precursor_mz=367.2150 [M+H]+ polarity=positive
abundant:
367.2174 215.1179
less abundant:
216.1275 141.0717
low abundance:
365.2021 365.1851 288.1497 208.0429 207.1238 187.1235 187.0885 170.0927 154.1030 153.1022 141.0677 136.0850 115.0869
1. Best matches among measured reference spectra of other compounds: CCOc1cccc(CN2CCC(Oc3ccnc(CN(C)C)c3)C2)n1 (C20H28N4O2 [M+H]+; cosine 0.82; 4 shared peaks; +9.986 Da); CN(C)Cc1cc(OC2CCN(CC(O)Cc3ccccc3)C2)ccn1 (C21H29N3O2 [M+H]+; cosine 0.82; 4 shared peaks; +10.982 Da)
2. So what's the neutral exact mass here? 366.2056
3. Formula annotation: C21H26N4O2
4. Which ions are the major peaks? 216.1275 C13H16N2O+; 215.1179 C13H15N2O+; 153.1022 C8H13N2O+
5. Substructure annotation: tertiary amine; nitrile; benzene ring; pyridine; pyrrolidine
6. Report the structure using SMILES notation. CN(C)Cc1cc(OC2CCN(CCOc3ccccc3C#N)C2)ccn1
7. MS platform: Bruker timsTOF Pro 2
8. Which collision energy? 20 eV
9. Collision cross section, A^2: 189.6
